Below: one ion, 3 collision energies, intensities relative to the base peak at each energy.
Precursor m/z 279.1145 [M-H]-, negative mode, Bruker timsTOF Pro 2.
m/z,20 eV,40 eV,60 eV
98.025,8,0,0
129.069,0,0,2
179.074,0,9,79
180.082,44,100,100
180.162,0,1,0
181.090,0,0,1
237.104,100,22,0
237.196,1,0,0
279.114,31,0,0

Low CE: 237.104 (C15H13N2O-) most intense. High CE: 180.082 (C13H10N-) most intense.
FRAGMENTS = 237.104 C15H13N2O-, 180.082 C13H10N-, 179.074 C13H9N-
FORMULA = C17H16N2O2
SMILES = O=C(C)NCC(=O)Nc1ccc2c(c1)Cc1ccccc1-2
